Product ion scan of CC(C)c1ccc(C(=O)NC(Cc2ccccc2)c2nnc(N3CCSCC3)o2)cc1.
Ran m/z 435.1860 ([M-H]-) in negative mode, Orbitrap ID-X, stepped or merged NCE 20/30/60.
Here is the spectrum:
41.9980 8
102.0376 6
170.0386 100
